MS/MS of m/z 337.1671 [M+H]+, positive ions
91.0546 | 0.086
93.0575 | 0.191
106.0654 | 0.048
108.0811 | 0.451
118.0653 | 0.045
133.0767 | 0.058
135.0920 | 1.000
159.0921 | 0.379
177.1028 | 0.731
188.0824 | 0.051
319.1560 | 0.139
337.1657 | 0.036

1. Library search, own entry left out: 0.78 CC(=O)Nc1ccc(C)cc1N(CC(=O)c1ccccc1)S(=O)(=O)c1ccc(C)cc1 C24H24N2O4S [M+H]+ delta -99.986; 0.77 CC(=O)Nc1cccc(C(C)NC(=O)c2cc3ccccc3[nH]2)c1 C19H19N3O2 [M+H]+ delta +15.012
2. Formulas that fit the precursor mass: C19H20N4O2 (+3.6 ppm), C11H21F5N4O2 (+4.0 ppm), C9H18F2N10O2 (+4.8 ppm), C24H20N2 (-8.4 ppm), C12H25FN6S2 (+9.5 ppm); 41 CHNOPSFCl formulas within 10 ppm
3. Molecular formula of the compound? C19H20N4O2
4. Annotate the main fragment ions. 177.1028 C10H13N2O+, 135.0920 C8H11N2+, 108.0811 C7H10N+
5. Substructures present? amide, aniline nitrogen, benzene ring
6. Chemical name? N-[4-methyl-2-({[3-(3-methylphenyl)-1,2,4-oxadiazol-5-yl]methyl}amino)phenyl]acetamide
7. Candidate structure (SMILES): CC(=O)Nc1ccc(C)cc1NCc1nc(-c2cccc(C)c2)no1
8. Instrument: Bruker timsTOF Pro 2
9. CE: 20/40/60 eV combined
10. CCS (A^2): 178.7
